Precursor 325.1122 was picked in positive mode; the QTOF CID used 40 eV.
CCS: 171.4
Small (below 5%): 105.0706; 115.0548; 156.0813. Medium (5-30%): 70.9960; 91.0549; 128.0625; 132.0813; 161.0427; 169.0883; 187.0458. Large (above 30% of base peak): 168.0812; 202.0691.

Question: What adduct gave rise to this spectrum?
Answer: [M+H]+
Question: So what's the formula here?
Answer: C17H16N4OS
Question: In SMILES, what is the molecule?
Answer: O=C(NCc1csc(CCc2ccccc2)n1)c1cnccn1
